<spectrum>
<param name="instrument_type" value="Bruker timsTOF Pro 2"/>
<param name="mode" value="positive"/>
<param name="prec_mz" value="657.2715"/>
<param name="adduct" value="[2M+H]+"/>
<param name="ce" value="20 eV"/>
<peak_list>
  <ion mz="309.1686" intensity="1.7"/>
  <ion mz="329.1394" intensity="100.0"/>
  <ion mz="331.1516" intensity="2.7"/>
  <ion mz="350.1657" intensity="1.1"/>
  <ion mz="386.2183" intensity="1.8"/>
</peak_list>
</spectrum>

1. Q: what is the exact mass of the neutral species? 328.1324
2. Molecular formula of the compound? C20H16N4O
3. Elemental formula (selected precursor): C40H33N8O2+
4. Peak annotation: 329.1394 C20H17N4O+
